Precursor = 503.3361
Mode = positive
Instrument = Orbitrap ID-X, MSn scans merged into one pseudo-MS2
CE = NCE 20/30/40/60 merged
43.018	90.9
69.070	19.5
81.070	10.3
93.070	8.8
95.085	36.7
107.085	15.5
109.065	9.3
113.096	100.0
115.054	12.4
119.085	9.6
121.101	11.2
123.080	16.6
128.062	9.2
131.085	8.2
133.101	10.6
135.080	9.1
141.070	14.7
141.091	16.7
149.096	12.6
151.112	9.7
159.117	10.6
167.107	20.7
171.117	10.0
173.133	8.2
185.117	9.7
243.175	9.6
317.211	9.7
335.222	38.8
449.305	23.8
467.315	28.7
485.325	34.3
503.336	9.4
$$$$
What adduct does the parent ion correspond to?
[M+H-H2O]+
How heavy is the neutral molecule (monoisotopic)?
520.3400
Identify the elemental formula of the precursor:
C30H47O6+
Assigned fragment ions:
335.222 C20H31O4+; 113.096 C7H13O+; 43.018 C2H3O+
Assign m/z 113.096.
C7H13O+
Anyone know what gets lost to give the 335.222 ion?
C10H16O2
What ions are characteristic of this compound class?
69.070 = prenyl cation
Formula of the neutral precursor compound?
C30H48O7
Equivalents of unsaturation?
7
Compound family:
Lipids and lipid-like molecules / Steroids and steroid derivatives
Natural-product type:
Terpenoids / Triterpenoids
Contained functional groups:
ketone, alcohol, steroid-type tetracycle
Proper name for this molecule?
Cucurbitacin IIb
Assigned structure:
CC(O)(C(=O)CCC(C)(C)O)C1C(O)CC2(C)C3CC=C4C(CC(O)C(O)C4(C)C)C3(C)C(=O)CC12C
